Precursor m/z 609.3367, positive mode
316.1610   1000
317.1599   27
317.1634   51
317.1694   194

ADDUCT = [2M+Na]+
FORMULA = C15H23N3O3
RDBE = 6
INSTRUMENT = Bruker timsTOF Pro 2
COLLISION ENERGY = stepped 20/40/60 eV
CCS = 248.0
